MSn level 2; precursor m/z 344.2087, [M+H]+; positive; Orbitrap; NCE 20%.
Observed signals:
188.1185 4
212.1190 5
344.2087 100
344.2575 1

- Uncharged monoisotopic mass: 343.2008
- MolecularFormula: C18H25N5O2
- What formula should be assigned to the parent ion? C18H26N5O2+
- Identify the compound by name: N-BUTYL-N-METHYL-3-[2-(PIPERIDIN-1-YL)PYRIDIN-4-YL]-1,2,4-OXADIAZOLE-5-CARBOXAMIDE
- Translate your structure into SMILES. CCCCN(C)C(=O)c1nc(-c2ccnc(N3CCCCC3)c2)no1
